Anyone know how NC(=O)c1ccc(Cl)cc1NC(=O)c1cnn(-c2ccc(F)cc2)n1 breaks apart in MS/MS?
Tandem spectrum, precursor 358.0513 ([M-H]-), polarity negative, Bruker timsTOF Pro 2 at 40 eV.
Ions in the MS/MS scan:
# 30-100%
110.0413,135.0363,162.0482 [C8H5FN3-],194.9978 [C8H4ClN2O2-]
# 5-30%
149.9994,151.9899 [C7H3ClNO-],177.9948,340.0412 [C16H8ClFN5O-]
Collision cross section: 181.0
